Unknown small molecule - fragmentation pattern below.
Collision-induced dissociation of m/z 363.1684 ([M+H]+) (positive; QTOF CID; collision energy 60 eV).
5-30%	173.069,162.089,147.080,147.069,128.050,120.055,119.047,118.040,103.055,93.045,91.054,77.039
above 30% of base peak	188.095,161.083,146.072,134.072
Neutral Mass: 362.1604
Precursor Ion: C18H19N8O+
Fragments: 188.095 C9H10N5+, 161.083 C8H9N4+, 146.072 C8H8N3+, 134.072 C7H8N3+, 103.055 C8H7+
Diagnostic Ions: 91.054 = benzyl/tropylium; 77.039 = phenyl
Formula: C18H18N8O
Rdbe: 14
Groups: amide; benzene ring; pyridine; pyrazole
Smiles: Cc1nn(C)c2ncc(NC(=O)C(Cc3ccccc3)n3cnnn3)cc12
